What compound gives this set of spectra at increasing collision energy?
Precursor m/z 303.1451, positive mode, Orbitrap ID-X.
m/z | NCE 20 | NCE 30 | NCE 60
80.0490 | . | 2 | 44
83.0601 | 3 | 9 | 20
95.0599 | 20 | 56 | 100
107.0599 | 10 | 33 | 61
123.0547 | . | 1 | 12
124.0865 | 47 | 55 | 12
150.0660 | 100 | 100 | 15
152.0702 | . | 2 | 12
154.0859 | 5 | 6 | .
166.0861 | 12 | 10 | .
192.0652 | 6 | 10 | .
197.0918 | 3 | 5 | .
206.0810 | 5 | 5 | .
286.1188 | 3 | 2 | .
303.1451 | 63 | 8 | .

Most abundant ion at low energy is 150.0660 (C7H8N3O+); at high energy it is 95.0599 (C5H7N2+).
What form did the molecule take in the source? [M+H]+. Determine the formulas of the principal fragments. 152.0702 C8H10NO2+, 150.0660 C7H8N3O+, 124.0865 C6H10N3+, 107.0599 C6H7N2+, 95.0599 C5H7N2+, 83.0601 C4H7N2+, 80.0490 C5H6N+. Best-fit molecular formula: C15H18N4O3. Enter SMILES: COc1ccc(NC(=O)N2CCc3nc[nH]c3C2)cc1OC. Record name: N-(3,4-DIMETHOXYPHENYL)-1H,4H,5H,6H,7H-IMIDAZO[4,5-C]PYRIDINE-5-CARBOXAMIDE.
